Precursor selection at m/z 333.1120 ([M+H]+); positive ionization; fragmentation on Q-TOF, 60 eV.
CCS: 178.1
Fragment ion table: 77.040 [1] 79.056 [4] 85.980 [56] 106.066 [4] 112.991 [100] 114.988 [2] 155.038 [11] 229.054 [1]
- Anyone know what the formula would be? C16H17ClN4O2
- Structure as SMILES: CC(C)c1ncc(Cl)c(C(=O)NC(C(N)=O)c2ccccc2)n1
